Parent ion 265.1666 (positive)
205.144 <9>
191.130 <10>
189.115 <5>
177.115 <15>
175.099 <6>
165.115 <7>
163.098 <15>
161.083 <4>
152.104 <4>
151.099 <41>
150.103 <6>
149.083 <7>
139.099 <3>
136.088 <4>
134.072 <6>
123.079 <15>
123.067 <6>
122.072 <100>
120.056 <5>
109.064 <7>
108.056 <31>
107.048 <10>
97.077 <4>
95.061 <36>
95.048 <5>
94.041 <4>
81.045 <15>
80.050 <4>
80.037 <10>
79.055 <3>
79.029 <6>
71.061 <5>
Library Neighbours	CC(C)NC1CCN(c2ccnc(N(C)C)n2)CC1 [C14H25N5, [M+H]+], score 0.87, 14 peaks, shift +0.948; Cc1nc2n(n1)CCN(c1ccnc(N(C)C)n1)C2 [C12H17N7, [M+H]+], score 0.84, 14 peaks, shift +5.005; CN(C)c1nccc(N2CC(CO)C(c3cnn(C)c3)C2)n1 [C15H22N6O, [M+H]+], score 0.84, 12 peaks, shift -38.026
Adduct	[M+H]+
Neutral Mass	264.1586
Formula	C13H20N4O2
Groups	carboxylic acid, piperidine, pyrimidine
Smiles	CN(C)c1nccc(N2CCCC(CC(=O)O)C2)n1
Instrument	Bruker timsTOF Pro 2
Collision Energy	60 eV
Ccs	159.6
